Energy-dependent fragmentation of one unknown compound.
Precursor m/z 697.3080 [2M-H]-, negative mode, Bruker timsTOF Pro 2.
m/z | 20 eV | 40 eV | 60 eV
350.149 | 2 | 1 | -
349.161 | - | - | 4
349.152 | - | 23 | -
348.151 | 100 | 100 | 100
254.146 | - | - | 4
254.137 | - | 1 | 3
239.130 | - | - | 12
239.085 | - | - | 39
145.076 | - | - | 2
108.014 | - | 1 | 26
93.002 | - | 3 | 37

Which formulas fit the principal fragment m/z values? 239.085 C11H15N2O2S-; 108.014 C2H6NO2S-; 93.002 C2H5O2S-
Formula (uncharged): C16H23N5O2S
Candidate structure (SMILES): n1[nH]c(CC)nc1CNc1cccc2c1CCN(S(=O)(=O)CC)C2
